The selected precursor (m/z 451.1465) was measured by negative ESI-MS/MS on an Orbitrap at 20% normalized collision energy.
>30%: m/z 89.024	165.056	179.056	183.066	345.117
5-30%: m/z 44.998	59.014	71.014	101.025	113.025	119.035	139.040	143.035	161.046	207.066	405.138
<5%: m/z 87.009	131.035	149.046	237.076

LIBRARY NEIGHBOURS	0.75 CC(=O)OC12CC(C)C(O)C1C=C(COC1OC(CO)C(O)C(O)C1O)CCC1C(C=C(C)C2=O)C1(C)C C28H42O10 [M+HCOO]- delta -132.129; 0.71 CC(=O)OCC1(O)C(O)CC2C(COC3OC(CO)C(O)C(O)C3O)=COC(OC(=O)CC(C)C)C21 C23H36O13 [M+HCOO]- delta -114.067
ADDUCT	[M+HCOO]-
CANDIDATE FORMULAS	C20H27N2O3PS (+0.7 ppm), C17H26O11 (+1.9 ppm), C15H22N10S2 (+3.1 ppm), C15H23FN4O8 (-4.2 ppm), C13H24FN8O2PS (+4.5 ppm); 82 CHNOPSFCl formulas within 5 ppm
FORMULA	C17H26O11
FRAGMENTS	183.066 C9H11O4-, 179.056 C6H11O6-, 165.056 C9H9O3-, 161.046 C6H9O5-, 119.035 C4H7O4-, 113.025 C5H5O3-, 89.024 C3H5O3-, 59.014 C2H3O2-
DIAGNOSTIC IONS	113.025 = hexuronic-acid or hexose ring fragment, 59.014 = acetate or sugar cross-ring ion
CLASS	Prenol lipids / Terpene glycosides
NP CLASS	Terpenoids; Monoterpenoids; Iridoids monoterpenoids
NAME	8-O-Acetylharpagide
SMILES	CC(=O)OC1(C)CC(O)C2(O)C=COC(OC3OC(CO)C(O)C(O)C3O)C12
MAIN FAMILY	Lamiaceae
